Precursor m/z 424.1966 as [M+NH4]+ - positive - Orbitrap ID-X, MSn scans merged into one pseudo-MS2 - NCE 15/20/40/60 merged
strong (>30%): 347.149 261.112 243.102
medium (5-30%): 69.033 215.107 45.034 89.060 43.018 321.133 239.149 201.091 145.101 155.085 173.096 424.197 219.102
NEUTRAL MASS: 406.1628
FORMULA: C21H26O8
